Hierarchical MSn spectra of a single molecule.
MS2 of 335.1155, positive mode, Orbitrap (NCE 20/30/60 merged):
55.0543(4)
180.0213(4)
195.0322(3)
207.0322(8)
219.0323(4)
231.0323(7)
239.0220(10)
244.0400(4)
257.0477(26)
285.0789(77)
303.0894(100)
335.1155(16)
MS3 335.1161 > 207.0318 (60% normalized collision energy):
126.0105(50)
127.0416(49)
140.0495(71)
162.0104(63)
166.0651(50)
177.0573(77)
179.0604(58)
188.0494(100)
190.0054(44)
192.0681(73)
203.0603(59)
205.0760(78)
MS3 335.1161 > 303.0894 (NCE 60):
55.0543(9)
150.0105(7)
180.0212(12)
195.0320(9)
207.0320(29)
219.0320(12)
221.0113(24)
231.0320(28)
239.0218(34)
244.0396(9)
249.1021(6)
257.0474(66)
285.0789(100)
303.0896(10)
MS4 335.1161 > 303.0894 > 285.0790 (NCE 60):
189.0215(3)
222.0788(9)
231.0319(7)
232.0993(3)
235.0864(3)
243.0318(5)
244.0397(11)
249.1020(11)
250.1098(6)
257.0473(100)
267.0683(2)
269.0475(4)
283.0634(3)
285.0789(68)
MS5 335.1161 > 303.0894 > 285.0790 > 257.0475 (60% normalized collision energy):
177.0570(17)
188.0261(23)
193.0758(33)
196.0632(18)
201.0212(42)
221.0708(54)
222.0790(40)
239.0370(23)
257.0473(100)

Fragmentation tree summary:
C17H20ClN2O3+ -(C7H12O2)-> C10H8ClN2O+
C17H20ClN2O3+ -(CH4O)-> C16H16ClN2O2+ -(H2O)-> C16H14ClN2O+ -(C2H4)-> C14H10ClN2O+
- Ion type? [M+H]+
- Which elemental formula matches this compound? C17H19ClN2O3
- What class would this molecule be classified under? Organoheterocyclic compounds > Quinolines and derivatives > Quinolones and derivatives
- SMILES: N(c1c(C(=O)OC)c(=O)[nH]c2c(Cl)cccc12)C1CCCCC1
- Compound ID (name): METHYL 8-CHLORO-4-(CYCLOHEXYLAMINO)-2-OXO-1,2-DIHYDROQUINOLINE-3-CARBOXYLATE
